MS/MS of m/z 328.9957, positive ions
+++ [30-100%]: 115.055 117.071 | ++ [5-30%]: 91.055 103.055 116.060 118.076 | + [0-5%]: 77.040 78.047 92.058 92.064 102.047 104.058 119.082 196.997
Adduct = [M+H]+
Formula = C12H13BrN2O2S
Precursor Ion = C12H14BrN2O2S+
Fragments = 117.071 C9H9+; 115.055 C9H7+
Smiles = Cc1cc(C)c(S(=O)(=O)n2cccn2)c(C)c1Br
Name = 1-(3-bromo-2,4,6-trimethylbenzenesulfonyl)-1H-pyrazole
Instrument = Bruker timsTOF Pro 2
Collision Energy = 60 eV
Ccs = 161.6
